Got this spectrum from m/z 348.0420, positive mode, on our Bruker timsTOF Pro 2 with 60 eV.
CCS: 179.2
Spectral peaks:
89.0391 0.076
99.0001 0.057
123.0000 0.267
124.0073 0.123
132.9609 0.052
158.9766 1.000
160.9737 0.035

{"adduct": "[M+H]+", "neutral_mass": "347.0341", "formula": "C15H11Cl2N5O", "rdbe": "12", "smiles": "N#CCCn1cnc2c(cnn2Cc2ccc(Cl)cc2Cl)c1=O"}
